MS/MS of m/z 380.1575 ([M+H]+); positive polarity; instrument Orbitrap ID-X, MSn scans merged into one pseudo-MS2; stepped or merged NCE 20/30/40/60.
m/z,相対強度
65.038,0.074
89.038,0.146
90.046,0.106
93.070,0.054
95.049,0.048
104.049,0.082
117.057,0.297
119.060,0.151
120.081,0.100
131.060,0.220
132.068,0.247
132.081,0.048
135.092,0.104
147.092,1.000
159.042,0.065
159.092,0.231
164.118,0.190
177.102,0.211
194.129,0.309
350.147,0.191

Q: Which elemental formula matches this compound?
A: C19H20F3N3O2
Q: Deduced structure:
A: O=C(Cc1ccc(C(F)(F)F)cc1)N1CCc2[nH]cnc2C12CCOCC2
